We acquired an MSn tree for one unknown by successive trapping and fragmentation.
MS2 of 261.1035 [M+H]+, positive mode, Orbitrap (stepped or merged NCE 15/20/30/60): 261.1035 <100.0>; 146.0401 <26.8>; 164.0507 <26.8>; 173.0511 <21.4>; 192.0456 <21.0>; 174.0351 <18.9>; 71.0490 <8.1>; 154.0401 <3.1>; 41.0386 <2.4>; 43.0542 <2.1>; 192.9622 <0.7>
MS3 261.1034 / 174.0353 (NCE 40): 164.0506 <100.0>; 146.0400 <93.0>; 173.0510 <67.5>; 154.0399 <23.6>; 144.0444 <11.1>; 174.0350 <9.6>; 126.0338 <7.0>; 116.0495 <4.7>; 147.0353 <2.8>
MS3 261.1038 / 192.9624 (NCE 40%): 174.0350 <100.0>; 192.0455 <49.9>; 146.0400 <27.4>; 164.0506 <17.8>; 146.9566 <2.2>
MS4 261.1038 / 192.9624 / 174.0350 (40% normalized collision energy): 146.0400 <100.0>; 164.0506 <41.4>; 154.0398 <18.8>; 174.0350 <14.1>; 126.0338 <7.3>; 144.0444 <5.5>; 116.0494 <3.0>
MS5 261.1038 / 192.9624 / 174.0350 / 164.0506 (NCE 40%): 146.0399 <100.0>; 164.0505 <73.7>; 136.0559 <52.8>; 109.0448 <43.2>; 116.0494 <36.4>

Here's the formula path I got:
C14H14FN2O2+, minus C4H9NO gives C10H5FNO+
Top-ranked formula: C14H13FN2O2. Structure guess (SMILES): O=C(NC1CCOC1)c1cc(F)cc2cccnc12. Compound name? 6-fluoro-N-(oxolan-3-yl)quinoline-8-carboxamide.
